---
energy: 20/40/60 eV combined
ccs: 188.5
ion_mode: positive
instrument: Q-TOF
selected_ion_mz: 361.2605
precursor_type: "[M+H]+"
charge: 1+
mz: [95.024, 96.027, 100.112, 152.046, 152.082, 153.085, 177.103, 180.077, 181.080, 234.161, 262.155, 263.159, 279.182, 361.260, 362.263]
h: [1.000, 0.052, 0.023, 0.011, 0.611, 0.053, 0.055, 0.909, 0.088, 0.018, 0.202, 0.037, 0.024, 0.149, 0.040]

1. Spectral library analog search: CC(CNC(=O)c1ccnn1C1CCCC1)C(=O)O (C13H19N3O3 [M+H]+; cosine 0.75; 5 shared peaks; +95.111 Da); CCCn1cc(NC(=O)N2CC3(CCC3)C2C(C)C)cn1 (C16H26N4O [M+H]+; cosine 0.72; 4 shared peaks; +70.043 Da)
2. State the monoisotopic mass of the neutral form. 360.2525
3. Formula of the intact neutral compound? C20H32N4O2
4. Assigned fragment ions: 262.155 C14H20N3O2+; 180.077 C8H10N3O2+; 177.103 C10H13N2O+; 152.082 C7H10N3O+; 95.024 C4H3N2O+
5. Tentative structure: CCN(CC(=O)N1CCCCCC1)C(=O)c1ccn(C2CCCCC2)n1
